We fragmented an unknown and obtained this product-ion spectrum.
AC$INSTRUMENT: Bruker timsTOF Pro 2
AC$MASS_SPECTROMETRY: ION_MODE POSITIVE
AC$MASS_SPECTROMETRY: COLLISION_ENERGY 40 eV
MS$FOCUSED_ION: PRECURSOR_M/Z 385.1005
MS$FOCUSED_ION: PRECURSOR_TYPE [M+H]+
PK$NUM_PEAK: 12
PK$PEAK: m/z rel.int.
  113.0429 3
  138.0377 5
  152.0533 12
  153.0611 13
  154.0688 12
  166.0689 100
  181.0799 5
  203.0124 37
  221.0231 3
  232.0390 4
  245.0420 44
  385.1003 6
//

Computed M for [M+H]+: 385.1005 - 1.0073 = 384.0932
Taking C15H20N4O4S2 from the 177 candidates at 10 ppm (+1.6 ppm error, RDBE 8).
Key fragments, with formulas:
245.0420 C9H13N2O2S2+, loss of C6H8N2O2
203.0124 C6H7N2O4S+, loss of C9H14N2S
181.0799 C9H13N2S+, loss of C6H8N2O4S
166.0689 C9H12NS+, loss of C6H9N3O4S
154.0688 C8H12NS+, loss of C7H9N3O4S
152.0533 C8H10NS+, loss of C7H11N3O4S
138.0377 C7H8NS+, loss of C8H13N3O4S
Fragment-to-structure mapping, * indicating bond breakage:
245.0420 *S(=O)(=O)NCCc1nc2c(s1)CCCC2
203.0124 *S(=O)(=O)c1cn(C)c(=O)n(C)c1=O
181.0799 *NCCc1nc2c(s1)CCCC2
166.0689 *CCc1nc2c(s1)CCCC2
Formula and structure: C15H20N4O4S2; Cn1cc(S(=O)(=O)NCCc2nc3c(s2)CCCC3)c(=O)n(C)c1=O
